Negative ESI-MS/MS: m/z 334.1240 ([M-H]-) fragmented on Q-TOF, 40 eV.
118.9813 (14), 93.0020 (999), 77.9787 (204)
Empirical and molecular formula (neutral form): C16H21N3O3S
What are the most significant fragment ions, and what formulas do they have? 93.0020 C2H5O2S-, 77.9787 CH2O2S-
How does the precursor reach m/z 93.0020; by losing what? C14H15N3O
Predicted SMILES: CC(C)(C)c1cc(NC(=O)CS(C)(=O)=O)n(-c2ccccc2)n1
